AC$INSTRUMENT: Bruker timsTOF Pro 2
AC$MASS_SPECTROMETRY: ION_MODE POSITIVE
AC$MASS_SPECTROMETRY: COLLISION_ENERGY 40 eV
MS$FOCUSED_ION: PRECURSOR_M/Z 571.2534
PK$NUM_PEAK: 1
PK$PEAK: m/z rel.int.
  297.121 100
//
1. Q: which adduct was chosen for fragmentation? [2M+Na]+
2. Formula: C15H18N2O3
3. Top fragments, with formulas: 297.121 C15H18N2NaO3+
